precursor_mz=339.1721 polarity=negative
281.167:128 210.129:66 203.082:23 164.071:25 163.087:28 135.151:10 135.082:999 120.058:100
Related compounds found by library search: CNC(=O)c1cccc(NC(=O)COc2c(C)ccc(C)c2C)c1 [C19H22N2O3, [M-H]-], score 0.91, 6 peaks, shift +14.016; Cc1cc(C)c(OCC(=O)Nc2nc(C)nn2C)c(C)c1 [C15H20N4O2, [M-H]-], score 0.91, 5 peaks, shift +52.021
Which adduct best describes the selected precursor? [M-H]-
Based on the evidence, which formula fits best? C20H24N2O3
Elucidated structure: CCNC(=O)c1cccc(NC(=O)COc2cc(C)ccc2CC)c1
MS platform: Bruker timsTOF Pro 2
Which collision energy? 40 eV
CCS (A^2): 191.9
